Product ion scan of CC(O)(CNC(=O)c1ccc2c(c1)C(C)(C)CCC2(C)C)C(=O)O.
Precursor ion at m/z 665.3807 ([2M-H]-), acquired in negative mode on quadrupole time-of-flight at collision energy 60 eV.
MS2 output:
major (30-100%) | 332.187 [C19H26NO4-]
moderate (5-30%) | 286.181 [C18H24NO2-]
minor (0-5%) | 230.155 [C15H20NO-]; 314.177 [C19H24NO3-]
Ion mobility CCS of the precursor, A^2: 260.0
